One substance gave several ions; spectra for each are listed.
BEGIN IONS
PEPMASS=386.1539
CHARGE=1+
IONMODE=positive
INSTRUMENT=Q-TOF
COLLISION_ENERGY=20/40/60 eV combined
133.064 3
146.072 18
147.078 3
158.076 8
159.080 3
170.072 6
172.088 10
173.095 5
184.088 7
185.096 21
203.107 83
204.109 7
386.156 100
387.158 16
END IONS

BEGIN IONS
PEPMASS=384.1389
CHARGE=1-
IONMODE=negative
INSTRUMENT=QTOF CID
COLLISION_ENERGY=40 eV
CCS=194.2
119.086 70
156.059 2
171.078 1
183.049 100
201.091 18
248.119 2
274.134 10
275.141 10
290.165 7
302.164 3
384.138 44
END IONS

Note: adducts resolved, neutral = 385.1466 from 386.1539 as [M+H]+; 385.1462 from 384.1389 as [M-H]-.
formula: C20H23N3O3S
fragments: from the [M-H]- precursor, 183.049 C9H11O2S-; 119.086 C9H11-
smiles: Cc1cc(C)c(S(=O)(=O)Nc2ccc3[nH]c(C4CCCO4)nc3c2)c(C)c1
